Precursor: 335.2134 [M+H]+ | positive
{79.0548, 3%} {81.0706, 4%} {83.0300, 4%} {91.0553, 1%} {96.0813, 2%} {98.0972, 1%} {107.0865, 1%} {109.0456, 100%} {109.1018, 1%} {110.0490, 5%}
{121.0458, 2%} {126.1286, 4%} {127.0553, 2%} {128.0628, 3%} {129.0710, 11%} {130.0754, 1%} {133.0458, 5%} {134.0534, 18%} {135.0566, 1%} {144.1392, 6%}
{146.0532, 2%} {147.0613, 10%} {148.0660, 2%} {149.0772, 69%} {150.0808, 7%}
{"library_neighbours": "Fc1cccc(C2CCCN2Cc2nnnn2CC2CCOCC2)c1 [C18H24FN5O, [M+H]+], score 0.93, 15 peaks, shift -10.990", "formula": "C19H27FN2O2", "groups": "alcohol, urea, benzene ring, aryl fluoride", "smiles": "O=C(NC1CCCc2ccc(F)cc21)N1CCCC(CCO)CC1", "instrument": "Bruker timsTOF Pro 2", "collision_energy": "60 eV", "ccs": "178.6"}
